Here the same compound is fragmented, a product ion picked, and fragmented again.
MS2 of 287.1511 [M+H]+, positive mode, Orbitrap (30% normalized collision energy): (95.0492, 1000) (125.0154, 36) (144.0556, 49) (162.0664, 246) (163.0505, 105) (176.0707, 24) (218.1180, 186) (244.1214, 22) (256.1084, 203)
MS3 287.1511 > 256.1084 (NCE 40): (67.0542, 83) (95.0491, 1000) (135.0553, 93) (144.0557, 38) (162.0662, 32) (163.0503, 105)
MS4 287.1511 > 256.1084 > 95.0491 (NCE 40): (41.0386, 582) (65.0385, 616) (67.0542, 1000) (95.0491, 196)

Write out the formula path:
C15H19N4O2+ -(CH5N)-> C14H14N3O2+ -(C8H7N3O)-> C6H7O+
{"formula": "C15H18N4O2", "smiles": "C1(C(=O)NC)CCCC1NC(=O)c1ccc2[nH]ccc2n1"}
